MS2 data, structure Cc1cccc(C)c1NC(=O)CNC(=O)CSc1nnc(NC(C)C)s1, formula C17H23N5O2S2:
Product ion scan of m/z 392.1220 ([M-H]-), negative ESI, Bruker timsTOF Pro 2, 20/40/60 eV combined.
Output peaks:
120.0822 (34) | 159.0929 (13) | 173.0090 (22) | 174.0174 (5) | 175.0870 (8) | 177.1033 (69) | 194.0647 (40) | 197.0497 (23) | 202.0985 (34) | 203.0823 (18) | 215.0825 (11) | 217.1082 (5) | 249.0702 (15) | 250.0784 (22) | 251.0859 (30) | 276.0906 (8) | 291.0917 (13) | 318.1398 (100) | 358.1348 (10) | 392.1230 (20)
